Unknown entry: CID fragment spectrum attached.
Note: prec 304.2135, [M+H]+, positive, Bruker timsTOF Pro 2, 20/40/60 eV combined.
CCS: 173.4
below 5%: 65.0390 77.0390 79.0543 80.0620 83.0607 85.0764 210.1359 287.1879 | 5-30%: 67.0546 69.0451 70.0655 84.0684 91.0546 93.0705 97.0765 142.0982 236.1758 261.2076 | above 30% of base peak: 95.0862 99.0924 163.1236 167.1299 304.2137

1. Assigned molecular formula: C16H25N5O
2. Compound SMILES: C1CN(C(=O)NC(C2CC2)C2CC2)CC(c2ncc[nH]2)N1C
